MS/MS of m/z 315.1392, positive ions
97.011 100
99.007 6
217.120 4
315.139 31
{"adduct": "[M+H]+", "formula": "C15H18N6S", "name": "1-{2-methyl-[1,2,4]triazolo[1,5-a]pyrazin-5-yl}-4-[(thiophen-3-yl)methyl]piperazine", "smiles": "Cc1nc2cncc(N3CCN(Cc4ccsc4)CC3)n2n1", "instrument": "Bruker timsTOF Pro 2", "collision_energy": "20/40/60 eV combined", "ccs": "171.1"}
